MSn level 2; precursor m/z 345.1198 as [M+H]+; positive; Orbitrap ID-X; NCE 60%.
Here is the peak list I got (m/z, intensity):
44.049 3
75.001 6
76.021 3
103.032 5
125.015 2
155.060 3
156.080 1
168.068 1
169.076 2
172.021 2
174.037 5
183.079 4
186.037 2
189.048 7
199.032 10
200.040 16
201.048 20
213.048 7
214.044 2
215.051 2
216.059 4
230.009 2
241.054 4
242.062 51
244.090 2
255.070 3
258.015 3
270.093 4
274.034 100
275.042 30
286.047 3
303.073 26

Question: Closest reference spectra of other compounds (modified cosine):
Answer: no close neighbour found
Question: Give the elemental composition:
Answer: C17H20N4S2
Question: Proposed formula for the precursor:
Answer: C17H21N4S2+
Question: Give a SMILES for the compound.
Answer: c1(-c2cc(-c3ccccc3)sc2N)nnc(SC(C)C)n1CC
